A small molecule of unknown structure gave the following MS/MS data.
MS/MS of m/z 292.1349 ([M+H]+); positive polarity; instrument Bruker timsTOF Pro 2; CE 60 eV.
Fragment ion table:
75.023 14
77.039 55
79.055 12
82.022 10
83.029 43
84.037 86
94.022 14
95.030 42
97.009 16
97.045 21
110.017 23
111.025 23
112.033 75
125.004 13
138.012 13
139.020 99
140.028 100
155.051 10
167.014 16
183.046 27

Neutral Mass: 291.1271
Precursor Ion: C16H19FNO3+
Fragments: 140.028 C7H5FO2+, 139.020 C7H4FO2+, 112.033 C6H5FO+
Diagnostic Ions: 77.039 = phenyl
Formula: C16H18FNO3
Rdbe: 8
Groups: amide, methoxy, benzene ring, aryl fluoride, alkyne
Smiles: C#CCN(CC1CC1)C(=O)c1cc(OC)c(OC)cc1F
